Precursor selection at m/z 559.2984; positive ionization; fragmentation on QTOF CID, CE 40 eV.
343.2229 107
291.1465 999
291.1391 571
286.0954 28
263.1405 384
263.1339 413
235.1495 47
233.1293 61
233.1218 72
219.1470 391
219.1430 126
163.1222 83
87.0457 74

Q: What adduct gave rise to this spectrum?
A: [2M+Na]+
Q: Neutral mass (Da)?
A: 268.1535
Q: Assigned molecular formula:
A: C12H20N4O3
Q: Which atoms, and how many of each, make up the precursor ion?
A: C24H40N8NaO6+
Q: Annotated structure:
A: COC(=O)c1cn(CC(=O)NC(C)C(C)(C)C)nn1
